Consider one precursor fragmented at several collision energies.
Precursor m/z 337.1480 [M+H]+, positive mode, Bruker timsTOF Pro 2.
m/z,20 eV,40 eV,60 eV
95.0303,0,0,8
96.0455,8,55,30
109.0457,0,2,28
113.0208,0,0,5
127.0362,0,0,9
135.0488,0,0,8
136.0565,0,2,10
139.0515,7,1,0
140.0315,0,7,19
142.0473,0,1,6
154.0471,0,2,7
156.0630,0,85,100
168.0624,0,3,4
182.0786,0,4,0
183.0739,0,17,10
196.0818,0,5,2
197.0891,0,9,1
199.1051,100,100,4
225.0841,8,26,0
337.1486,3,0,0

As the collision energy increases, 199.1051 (C10H13F2N2+) gives way to 156.0630 (C8H8F2N+) as the dominant ion.
- Predicted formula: C16H18F2N4O2
- Proposed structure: C(=O)(NCc1ncoc1C)N1CCN(c2cc(F)ccc2F)CC1
- Compound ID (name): 4-(2,5-difluorophenyl)-N-[(5-methyl-1,3-oxazol-4-yl)methyl]piperazine-1-carboxamide
